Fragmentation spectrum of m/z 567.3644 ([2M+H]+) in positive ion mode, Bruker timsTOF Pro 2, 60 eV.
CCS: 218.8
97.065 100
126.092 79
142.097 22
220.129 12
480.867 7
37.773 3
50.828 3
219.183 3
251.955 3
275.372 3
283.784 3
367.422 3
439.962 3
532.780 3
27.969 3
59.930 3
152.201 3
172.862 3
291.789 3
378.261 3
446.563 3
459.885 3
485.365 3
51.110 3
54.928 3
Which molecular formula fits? C15H25NO4. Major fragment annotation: 126.092 C7H12NO+; 97.065 C6H9O+. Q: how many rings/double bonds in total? 4. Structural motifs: carboxylic acid; amide. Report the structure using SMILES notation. C(C)(CN(C(=O)C1C(C)OC(C)C1C)C1CC1)C(=O)O.
